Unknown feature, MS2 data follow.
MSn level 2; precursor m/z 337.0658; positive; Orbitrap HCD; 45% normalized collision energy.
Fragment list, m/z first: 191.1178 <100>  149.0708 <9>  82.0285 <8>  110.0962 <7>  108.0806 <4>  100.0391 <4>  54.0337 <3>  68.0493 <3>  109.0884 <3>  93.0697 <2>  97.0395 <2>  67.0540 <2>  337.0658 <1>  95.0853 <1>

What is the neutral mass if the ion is [M+H]+? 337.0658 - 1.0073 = 336.0585 Da.
The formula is C14H17BrN4O (-0.1 ppm, RDBE 8).
Interpretation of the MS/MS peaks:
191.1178 C11H15N2O+, loss of C3H3BrN2
149.0708 C8H9N2O+, loss of C6H9BrN2
110.0962 C7H12N+, loss of C7H6BrN3O
108.0806 C7H10N+, loss of C7H8BrN3O
82.0285 C4H4NO+, loss of C10H14BrN3
Pretty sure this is n1cc(Br)cn1C1CC2CCC(C1)N2Cc1cocn1 - formula checks out as C14H17BrN4O.
Note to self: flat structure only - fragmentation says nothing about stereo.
